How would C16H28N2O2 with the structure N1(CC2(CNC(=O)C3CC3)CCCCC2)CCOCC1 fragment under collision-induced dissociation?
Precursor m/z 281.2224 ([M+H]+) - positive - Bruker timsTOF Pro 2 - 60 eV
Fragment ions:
(65.038,0.12) [C5H5+]
(67.054,0.79) [C5H7+]
(69.034,1.00) [C4H5O+]
(70.066,0.14) [C4H8N+]
(72.080,0.04) [C4H10N+]
(77.038,0.07)
(79.055,0.20) [C6H7+]
(81.070,0.35) [C6H9+]
(83.086,0.03) [C6H11+]
(86.060,0.05) [C4H8NO+]
(87.067,0.03) [C4H9NO+]
(88.075,0.17) [C4H10NO+]
(91.055,0.03) [C7H7+]
(100.076,0.66) [C5H10NO+]
(107.087,0.08) [C8H11+]
(109.102,0.51) [C8H13+]
(126.129,0.35) [C8H16N+]
(196.172,0.04) [C12H22NO+]
